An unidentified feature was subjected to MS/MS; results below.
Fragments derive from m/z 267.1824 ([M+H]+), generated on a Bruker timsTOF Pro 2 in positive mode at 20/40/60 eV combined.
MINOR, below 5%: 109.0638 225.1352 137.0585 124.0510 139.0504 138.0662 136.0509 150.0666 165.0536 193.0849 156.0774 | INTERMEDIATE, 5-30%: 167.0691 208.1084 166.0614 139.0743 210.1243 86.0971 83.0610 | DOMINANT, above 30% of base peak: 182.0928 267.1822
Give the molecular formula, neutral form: C13H22N4O2. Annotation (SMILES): COc1cc(OC)nc(N2CCN(C(C)C)CC2)n1.
